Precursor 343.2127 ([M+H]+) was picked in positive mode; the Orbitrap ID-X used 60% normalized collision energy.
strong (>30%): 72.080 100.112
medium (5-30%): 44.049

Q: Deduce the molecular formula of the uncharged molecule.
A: C19H26N4O2
Q: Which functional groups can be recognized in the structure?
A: ester; tertiary amine; benzene ring; imidazole
Q: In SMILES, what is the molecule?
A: CCOC(=O)c1c(C)nc2n(CCN(CC)CC)c3ccccc3n12
